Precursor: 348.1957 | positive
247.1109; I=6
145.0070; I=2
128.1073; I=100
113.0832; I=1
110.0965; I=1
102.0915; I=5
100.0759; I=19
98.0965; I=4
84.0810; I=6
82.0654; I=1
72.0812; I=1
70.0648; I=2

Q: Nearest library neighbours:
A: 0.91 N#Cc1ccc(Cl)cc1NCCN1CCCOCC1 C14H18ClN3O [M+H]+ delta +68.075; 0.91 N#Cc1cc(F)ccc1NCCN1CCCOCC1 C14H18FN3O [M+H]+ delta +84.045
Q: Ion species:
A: [M+H]+
Q: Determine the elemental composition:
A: C15H29N3O4S
Q: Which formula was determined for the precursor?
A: C15H30N3O4S+
Q: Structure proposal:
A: S1(=O)(=O)CCC(NC(=O)CN(CC)CCN2CCOC(C)C2)C1
Q: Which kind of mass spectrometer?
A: Bruker timsTOF Pro 2
Q: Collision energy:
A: 40 eV
Q: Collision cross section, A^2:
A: 182.7
